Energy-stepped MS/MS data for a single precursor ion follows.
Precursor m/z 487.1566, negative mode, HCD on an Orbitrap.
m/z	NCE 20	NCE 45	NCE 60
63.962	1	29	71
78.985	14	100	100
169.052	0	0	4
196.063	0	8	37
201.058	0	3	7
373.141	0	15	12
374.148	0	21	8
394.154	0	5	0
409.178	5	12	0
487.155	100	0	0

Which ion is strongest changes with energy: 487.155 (C22H24FN6O4S-) at the low end, 78.985 (CH3O2S-) at the high end.
{"adduct": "[M-H]-", "fragments": "409.178 C21H22FN6O2-; 373.141 C20H17N6O2-; 196.063 C10H6N5-; 78.985 CH3O2S-; 63.962 O2S-", "formula": "C22H25FN6O4S", "smiles": "O=S(C)(=O)Nc1ccccc1Nc1nc(Nc2ccc(N3CCOCC3)cc2OC)ncc1F"}
